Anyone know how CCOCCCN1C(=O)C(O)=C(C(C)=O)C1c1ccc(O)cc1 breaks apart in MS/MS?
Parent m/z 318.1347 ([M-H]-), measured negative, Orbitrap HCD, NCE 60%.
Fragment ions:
# DOMINANT
119.0496 [C8H7O-] / 145.0287 [C9H5O2-] / 161.0599 [C10H9O2-]
# INTERMEDIATE
117.0340 [C8H5O-] / 133.0652 [C9H9O-] / 143.0495 [C10H7O-] / 146.0366 [C9H6O2-] / 147.0443 [C9H7O2-] / 216.0292 [C11H6NO4-]
# MINOR
41.0028 [C2HO-] / 41.9980 [CNO-] / 59.0133 / 189.0548 [C11H9O3-] / 206.1175 [C12H16NO2-] / 302.1022 [C16H16NO5-]
